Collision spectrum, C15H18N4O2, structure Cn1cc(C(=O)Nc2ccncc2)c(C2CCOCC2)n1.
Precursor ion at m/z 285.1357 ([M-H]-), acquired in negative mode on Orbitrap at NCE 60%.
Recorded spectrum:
S, over 30%: m/z 41.998, 93.045
M, 5 to 30%: m/z 119.024
